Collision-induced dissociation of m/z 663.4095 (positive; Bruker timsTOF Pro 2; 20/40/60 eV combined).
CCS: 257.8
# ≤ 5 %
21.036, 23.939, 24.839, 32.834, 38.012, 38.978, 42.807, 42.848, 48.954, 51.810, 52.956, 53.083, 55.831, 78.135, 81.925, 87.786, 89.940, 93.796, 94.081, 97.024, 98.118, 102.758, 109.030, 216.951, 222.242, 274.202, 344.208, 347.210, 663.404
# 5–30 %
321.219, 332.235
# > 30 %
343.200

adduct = [2M+Na]+
formula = C18H28N2O3
fragments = 343.200 C18H28N2NaO3+
rdbe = 6
smiles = N1(CC)CCOC(C(=O)N(C)Cc2cccc(OC(C)C)c2)C1
